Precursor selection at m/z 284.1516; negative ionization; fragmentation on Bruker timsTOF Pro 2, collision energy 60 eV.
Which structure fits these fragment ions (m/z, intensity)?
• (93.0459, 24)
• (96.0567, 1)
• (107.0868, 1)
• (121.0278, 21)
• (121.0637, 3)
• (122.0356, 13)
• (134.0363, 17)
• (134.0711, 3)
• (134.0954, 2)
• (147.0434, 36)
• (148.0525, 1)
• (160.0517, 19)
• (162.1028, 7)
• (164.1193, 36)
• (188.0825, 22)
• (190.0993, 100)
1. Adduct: [M-H]-
2. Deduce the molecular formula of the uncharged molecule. C15H19N5O
3. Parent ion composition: C15H18N5O-
4. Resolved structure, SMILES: O=C(Nc1cccnc1)Nc1cc(C2CCCCC2)[nH]n1
